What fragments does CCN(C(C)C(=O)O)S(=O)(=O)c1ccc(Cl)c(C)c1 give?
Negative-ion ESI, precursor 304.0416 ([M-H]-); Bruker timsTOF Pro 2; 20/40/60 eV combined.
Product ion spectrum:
# MAJOR [above 30% of base peak]
125.0166 [C7H6Cl-],188.9783 [C7H6ClO2S-],232.0210 [C9H11ClNO2S-]
# MODERATE [5-30%]
304.0430 [C12H15ClNO4S-]
# MINOR [below 5%]
141.0108,168.0581
CCS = 165.1
